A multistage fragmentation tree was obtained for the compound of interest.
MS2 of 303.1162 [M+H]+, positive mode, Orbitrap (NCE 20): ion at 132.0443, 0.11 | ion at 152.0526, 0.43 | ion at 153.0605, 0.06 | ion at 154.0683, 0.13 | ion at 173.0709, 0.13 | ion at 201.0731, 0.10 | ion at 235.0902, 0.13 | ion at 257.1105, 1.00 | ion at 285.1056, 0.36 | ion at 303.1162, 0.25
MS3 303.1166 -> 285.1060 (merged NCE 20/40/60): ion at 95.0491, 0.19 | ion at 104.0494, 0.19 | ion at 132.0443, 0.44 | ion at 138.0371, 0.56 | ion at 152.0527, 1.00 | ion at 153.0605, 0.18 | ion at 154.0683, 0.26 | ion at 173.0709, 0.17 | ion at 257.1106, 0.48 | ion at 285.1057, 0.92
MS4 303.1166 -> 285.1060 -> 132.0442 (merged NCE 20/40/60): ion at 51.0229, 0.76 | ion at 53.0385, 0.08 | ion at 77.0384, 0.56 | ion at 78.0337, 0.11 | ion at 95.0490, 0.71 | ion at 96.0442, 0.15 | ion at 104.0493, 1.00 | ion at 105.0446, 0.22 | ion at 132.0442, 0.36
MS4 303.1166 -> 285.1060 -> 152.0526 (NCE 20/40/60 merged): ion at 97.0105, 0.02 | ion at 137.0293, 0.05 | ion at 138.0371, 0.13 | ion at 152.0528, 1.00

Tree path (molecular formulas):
C16H19N2O2S+ -(H2O)-> C16H17N2OS+ -(C8H11NS)-> C8H6NO+
C16H19N2O2S+ -(H2O)-> C16H17N2OS+ -(C8H7NO)-> C8H10NS+
Q: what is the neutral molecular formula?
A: C16H18N2O2S
Q: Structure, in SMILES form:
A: CCc1ccc(C(C)=NNC(=O)C(O)c2ccccc2)s1
Q: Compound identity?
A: N'-[1-(5-ethyl-2-thienyl)ethylidene]-2-hydroxy-2-phenylacetohydrazide
